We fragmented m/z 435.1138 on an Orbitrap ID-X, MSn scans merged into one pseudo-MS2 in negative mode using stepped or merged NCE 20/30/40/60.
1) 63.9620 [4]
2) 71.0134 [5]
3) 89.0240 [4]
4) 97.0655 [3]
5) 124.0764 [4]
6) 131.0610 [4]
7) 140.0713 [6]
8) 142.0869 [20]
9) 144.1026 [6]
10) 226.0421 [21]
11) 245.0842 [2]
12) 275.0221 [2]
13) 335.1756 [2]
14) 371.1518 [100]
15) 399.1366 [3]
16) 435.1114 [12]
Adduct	[M-H]-
Candidate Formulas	C21H18FN6O2P (-0.5 ppm), C15H26ClN6O3PS (-0.6 ppm), C17H29ClF3O3PS (-1.1 ppm), C21H25ClN2O4S (-2.9 ppm); 137 CHNOPSFCl formulas within 5 ppm
Formula	C21H25ClN2O4S
Precursor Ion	C21H24ClN2O4S-
Fragments	371.1518 C21H24ClN2O2-, 226.0421 C14H9ClN-, 144.1026 C7H14NO2-, 142.0869 C7H12NO2-, 131.0610 C8H7N2-, 124.0764 C7H10NO-, 71.0134 C3H3O2-, 63.9620 O2S-
Class	Lipids and lipid-like molecules > Fatty Acyls > Fatty acids and conjugates
Smiles	CN1c2ccccc2C(NCCCCCCC(=O)O)c2ccc(Cl)cc2S1(=O)=O
Name	Tianeptine
